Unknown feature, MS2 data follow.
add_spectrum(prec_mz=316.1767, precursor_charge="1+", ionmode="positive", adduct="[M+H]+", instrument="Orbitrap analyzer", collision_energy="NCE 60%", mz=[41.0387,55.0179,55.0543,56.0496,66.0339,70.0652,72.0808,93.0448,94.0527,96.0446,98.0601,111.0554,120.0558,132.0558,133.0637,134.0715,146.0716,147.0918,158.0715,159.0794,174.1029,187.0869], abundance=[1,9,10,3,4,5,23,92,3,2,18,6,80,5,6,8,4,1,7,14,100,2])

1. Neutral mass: 315.1695
2. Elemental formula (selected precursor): C16H22N5O2+
3. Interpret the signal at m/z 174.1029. C10H12N3+
4. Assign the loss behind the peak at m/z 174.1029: C6H10N2O2
5. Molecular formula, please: C16H21N5O2
6. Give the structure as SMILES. CC(C)C(NC(=O)C1CCCC(=O)N1)c1nnc2ccccn12
